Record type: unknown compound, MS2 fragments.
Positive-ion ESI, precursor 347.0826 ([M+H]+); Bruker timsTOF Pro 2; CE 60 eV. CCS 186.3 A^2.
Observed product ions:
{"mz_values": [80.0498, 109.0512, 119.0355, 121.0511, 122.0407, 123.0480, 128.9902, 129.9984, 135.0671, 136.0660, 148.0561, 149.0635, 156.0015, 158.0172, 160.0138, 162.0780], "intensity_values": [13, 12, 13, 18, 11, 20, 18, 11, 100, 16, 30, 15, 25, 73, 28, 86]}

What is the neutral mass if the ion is [M+H]+? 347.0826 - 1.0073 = 346.0753 Da.
113 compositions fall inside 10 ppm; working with C15H12ClFN6O (+2.3 ppm; RDBE 12).
Annotated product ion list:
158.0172 C7H6ClFN+, loss of C8H7N5O
156.0015 C7H4ClFN+, loss of C8H9N5O
149.0635 C9H8FN+, loss of C6H5ClN5O
148.0561 C9H7FN+, loss of C6H6ClN5O
128.9902 C6H3ClF+, loss of C9H10N6O
121.0511 C5H5N4+, loss of C10H8ClFN2O
119.0355 C5H3N4+, loss of C10H10ClFN2O
Identified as O=C1C(Nc2ncnc3[nH]ncc23)CCN1c1ccc(F)c(Cl)c1 (molecular formula C15H12ClFN6O).
